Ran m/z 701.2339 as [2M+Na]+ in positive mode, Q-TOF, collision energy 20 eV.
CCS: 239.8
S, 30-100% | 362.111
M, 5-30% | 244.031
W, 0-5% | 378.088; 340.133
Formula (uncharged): C18H17N3O4. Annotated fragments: 362.111 C18H17N3NaO4+.
